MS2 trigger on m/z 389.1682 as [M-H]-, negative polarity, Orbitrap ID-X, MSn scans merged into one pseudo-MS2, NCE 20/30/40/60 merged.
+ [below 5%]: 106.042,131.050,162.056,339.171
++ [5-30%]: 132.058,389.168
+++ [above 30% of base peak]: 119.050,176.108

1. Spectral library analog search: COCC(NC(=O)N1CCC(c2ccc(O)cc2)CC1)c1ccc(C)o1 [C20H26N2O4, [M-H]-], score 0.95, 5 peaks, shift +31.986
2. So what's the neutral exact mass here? 390.1755
3. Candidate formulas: C21H24F2N2O3 (-0.1 ppm), C15H32ClFN2O4S (-0.1 ppm), C15H30Cl2F2N4O (-2.6 ppm); 52 CHNOPSFCl formulas within 5 ppm
4. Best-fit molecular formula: C21H24F2N2O3
5. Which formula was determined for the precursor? C21H23F2N2O3-
6. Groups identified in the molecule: phenol; urea; benzene ring; piperidine
7. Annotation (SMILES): c1ccc(C(C)NC(=O)N2CCC(c3ccc(O)cc3)CC2)cc1OC(F)F
